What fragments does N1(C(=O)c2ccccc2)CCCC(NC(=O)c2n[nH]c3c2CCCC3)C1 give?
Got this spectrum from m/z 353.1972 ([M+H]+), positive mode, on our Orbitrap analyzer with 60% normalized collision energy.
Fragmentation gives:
- large (>30%): 105.0332 [C7H5O+]
- medium (5-30%): 77.0383 [C6H5+], 84.0804 [C5H10N+], 95.0488 [C6H7O+], 149.0708 [C8H9N2O+], 167.0815
- small (<5%): 188.1071 [C12H14NO+]
